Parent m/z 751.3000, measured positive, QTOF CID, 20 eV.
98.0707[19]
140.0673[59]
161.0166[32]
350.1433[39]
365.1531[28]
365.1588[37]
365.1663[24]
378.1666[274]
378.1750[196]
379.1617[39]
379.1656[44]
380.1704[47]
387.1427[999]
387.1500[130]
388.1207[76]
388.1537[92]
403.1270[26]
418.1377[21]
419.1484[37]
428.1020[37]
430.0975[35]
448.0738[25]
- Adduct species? [2M+Na]+
- Molecular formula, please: C20H20N4O3
- Top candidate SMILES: COc1cc(-c2noc(C3CC(=O)N(CCc4ccccc4)C3)n2)ccn1
